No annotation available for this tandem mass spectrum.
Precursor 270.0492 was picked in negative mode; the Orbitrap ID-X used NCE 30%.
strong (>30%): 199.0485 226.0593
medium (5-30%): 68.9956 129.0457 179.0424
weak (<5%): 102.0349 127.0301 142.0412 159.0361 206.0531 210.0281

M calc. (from [M-H]-): 270.0492 + 1.0073 = 271.0565 Da
A 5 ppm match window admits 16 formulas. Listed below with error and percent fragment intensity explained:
C11H8F3N3O2 -1.4 ppm, 100%
C8H15ClFN3O2S +2.7 ppm, 83%
C6H14FN5O2S2 -3.0 ppm, 95%
C12H12F2NO2P -3.3 ppm, 84%
C7H15FN3O3PS +3.3 ppm, 94%
The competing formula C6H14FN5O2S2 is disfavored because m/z 68.9956, explained by C11H8F3N3O2 as CF3-, is not a subformula ion of it.
Formula C11H8F3N3O2 matches the most product ion signal (-1.4 ppm, 8 rings plus double bonds).
Main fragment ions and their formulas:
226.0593 C10H7F3N3-, loss of carbon dioxide (CO2)
206.0531 C10H6F2N3-, loss of CHFO2
199.0485 C9H6F3N2-, loss of C2HNO2
179.0424 C9H5F2N2-, loss of C2H2FNO2
129.0457 C8H5N2-, loss of C3H2F3NO2
68.9956 CF3-, loss of C10H7N3O2
Fragment-to-structure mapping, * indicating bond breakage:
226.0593 *CNc1nc(C(F)(F)F)nc2ccccc12
199.0485 *c1nc(C(F)(F)F)nc2ccccc12
129.0457 *c1nc(*)c2ccccc2n1
68.9956 *C(F)(F)F
Record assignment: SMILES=c1cccc2nc(C(F)(F)F)nc(NCC(=O)O)c12; formula=C11H8F3N3O2
